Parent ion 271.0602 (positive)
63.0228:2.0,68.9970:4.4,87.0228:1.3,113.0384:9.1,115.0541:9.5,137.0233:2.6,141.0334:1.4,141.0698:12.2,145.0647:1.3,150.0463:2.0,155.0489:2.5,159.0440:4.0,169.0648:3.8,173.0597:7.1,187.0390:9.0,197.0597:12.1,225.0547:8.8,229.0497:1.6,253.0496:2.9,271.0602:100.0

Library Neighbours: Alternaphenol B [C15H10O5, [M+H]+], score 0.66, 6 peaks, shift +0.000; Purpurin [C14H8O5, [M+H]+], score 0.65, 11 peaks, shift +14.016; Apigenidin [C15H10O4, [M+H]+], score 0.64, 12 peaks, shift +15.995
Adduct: [M]+
Formula: C15H11O5+
Fragments: 225.0547 C14H9O3+
Np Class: Shikimates and Phenylpropanoids / Flavonoids
Smiles: Oc1cc(O)c2ccc(-c3ccc(O)c(O)c3)[o+]c2c1
Name: Luteolinidin
Reported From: Themeda triandra, Sinningia cardinalis and 4 more
Instrument: Orbitrap ID-X, MSn scans merged into one pseudo-MS2
Collision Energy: NCE 20/40/60 merged
